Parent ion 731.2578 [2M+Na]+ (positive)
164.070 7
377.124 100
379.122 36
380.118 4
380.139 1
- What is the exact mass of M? 354.1346
- Assigned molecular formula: C17H23ClN2O4
- Major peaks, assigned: 164.070 C9H10NO2+
- Count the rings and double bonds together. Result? 7
- Predicted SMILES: COc1ccc(CCNC(=O)C2(O)CCCN(C(C)=O)C2)c(Cl)c1
- Instrument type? Bruker timsTOF Pro 2
- Collision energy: 60 eV
- Collision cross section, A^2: 254.8
